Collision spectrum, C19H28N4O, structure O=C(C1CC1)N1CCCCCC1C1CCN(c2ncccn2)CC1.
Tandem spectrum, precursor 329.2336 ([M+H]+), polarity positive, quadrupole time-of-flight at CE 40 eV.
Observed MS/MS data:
m/z, RA (%)
108.056, 100
261.208, 62
122.072, 18
329.234, 17
98.097, 11
69.034, 11
166.160, 10
134.072, 7
244.181, 7
154.159, 6
137.133, 5
81.070, 5
95.085, 5
149.133, 4
86.060, 4
162.103, 4
79.029, 3
CCS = 175.1
